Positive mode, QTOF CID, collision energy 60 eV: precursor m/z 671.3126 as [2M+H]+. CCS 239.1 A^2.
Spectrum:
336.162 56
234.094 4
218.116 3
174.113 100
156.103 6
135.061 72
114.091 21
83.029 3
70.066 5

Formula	C18H22FNO4
Precursor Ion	C36H45F2N2O8+
Fragments	218.116 C13H16NO2+, 174.113 C8H16NO3+, 156.103 C8H14NO2+, 114.091 C6H12NO+, 70.066 C4H8N+
Smiles	c1c(F)ccc2c1CCC2C(=O)N(CCC(=O)O)CC1CCCO1
Name	3-[1-(5-fluoro-2,3-dihydro-1H-inden-1-yl)-N-[(oxolan-2-yl)methyl]formamido]propanoic acid
